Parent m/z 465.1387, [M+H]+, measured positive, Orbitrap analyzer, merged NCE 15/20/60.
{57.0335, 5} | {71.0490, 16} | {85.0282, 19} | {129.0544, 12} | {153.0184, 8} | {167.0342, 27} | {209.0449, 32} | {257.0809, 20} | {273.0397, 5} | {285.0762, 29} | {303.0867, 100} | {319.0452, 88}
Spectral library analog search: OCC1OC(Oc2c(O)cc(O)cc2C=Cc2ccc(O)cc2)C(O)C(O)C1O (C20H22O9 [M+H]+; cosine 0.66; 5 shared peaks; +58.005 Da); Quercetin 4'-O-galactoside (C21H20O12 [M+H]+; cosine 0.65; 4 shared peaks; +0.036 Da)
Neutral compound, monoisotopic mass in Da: 464.1319
Neutral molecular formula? C22H24O11
Ion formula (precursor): C22H25O11+
Class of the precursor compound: Organooxygen compounds / Carbohydrates and carbohydrate conjugates
Enter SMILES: COc1cc(O)c2c(=O)cc(C3(O)C=CC(OC4OC(CO)C(O)C(O)C4O)C=C3)oc2c1
